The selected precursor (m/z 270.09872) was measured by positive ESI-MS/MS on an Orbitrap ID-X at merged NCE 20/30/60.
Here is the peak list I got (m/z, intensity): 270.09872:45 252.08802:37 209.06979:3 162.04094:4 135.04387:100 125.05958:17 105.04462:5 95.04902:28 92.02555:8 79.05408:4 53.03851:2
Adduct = [M+H]+
Formula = C13H11N5O2
Smiles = COc1ccc(C(=O)Nc2nc3ncccn3n2)cc1
